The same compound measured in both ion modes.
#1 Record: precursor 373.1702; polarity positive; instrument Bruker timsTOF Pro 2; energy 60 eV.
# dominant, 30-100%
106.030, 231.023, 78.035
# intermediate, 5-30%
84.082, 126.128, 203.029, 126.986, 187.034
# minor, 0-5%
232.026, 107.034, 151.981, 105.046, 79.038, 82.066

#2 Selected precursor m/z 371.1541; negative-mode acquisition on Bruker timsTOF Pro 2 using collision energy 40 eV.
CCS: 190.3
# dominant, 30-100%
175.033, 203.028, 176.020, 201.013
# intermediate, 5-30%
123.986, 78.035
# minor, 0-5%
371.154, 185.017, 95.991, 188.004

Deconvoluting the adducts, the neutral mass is 372.1629 from 373.1702 as [M+H]+; 372.1614 from 371.1541 as [M-H]-.
{"formula": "C19H24N4O2S", "fragments": "from the [M-H]- precursor, 203.028 C10H7N2OS-; 201.013 C10H5N2OS-; 175.033 C9H7N2S-; 123.986 C5H2NOS-; 78.035 C5H4N-", "smiles": "CC(C)N1CCC(NC(=O)c2sccc2NC(=O)c2ccncc2)CC1"}
